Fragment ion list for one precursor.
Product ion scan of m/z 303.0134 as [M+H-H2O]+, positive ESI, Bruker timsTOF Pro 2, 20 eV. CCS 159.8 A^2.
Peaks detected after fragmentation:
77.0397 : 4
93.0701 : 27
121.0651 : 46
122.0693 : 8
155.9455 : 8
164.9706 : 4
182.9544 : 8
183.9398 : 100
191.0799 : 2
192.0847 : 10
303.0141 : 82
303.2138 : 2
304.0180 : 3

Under [M+H-H2O]+, neutral M equals 303.0134 + 17.0033 = 320.0167 Da.
The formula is C14H13BrN2O2 (+2.0 ppm, RDBE 9).
Explained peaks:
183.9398 C6H3BrNO+, loss of C8H9N
182.9544 C6H4BrN2+, loss of C8H8O
155.9455 C5H3BrN+, loss of C9H9NO
121.0651 C8H9O+, loss of C6H3BrN2
93.0701 C7H9+, loss of C7H3BrN2O
Structural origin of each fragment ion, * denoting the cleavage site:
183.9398 *C(=O)c1ncccc1Br
155.9455 *c1ncccc1Br
121.0651 *Cc1ccccc1CO
Here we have 3-bromo-N-{[2-(hydroxymethyl)phenyl]methyl}pyridine-2-carboxamide, C14H13BrN2O2, whose SMILES is O=C(NCc1ccccc1CO)c1ncccc1Br.
